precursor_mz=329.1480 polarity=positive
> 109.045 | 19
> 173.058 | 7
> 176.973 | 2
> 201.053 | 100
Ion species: [M+H]+. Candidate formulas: C17H23F2O2P (+1.1 ppm), C11H25FN4O2S2 (+1.3 ppm), C12H25ClN2O6 (+1.9 ppm), C16H19F3N2O2 (+2.6 ppm); 50 CHNOPSFCl formulas within 10 ppm. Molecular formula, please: C16H19F3N2O2. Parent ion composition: C16H20F3N2O2+. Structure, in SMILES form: CC1CN(C(=O)c2ccc(CCC(F)(F)F)cc2)CC1C(N)=O. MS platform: Bruker timsTOF Pro 2. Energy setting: 40 eV. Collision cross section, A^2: 176.6.
